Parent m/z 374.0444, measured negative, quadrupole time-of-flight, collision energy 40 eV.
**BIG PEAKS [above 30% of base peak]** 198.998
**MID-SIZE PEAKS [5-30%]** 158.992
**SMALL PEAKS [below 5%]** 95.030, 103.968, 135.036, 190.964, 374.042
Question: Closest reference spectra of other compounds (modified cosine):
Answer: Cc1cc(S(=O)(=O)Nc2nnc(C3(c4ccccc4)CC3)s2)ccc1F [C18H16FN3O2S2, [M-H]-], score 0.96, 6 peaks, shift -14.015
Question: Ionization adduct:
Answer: [M-H]-
Question: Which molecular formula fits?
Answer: C17H14FN3O2S2
Question: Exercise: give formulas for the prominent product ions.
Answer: 158.992 C6H4FO2S-
Question: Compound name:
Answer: 4-fluoro-N-[5-(1-phenylcyclopropyl)-1,3,4-thiadiazol-2-yl]benzene-1-sulfonamide
Question: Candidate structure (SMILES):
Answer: O=S(=O)(Nc1nnc(C2(c3ccccc3)CC2)s1)c1ccc(F)cc1
